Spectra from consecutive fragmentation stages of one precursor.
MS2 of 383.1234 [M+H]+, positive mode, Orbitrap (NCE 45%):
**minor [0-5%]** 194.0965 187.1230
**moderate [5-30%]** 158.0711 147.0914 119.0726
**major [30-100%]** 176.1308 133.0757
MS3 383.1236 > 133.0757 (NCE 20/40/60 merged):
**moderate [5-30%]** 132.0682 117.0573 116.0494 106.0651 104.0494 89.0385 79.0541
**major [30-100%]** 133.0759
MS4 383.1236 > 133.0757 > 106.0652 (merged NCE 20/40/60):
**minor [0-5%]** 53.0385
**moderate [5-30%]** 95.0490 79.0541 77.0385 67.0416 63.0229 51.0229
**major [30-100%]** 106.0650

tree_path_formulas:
C18H21F2N2O3S+ -(C10H12F2O3S)-> C8H9N2+ -(CHN)-> C7H8N+
Which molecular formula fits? C18H20F2N2O3S. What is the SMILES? c1ccc(S(=O)(=O)Nc2cccc3c2CN(CCC)C3)c(OC(F)F)c1.
